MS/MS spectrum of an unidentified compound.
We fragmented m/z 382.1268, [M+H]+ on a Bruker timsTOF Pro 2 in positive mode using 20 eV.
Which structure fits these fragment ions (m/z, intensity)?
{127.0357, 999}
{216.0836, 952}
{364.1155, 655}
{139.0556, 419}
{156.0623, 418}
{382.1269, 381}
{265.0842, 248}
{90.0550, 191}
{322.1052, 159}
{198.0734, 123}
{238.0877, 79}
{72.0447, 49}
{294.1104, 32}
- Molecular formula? C19H18F3NO4
- Canonical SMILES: COc1ccc(CC(=O)N(CCC(=O)O)Cc2ccc(F)c(F)c2)cc1F
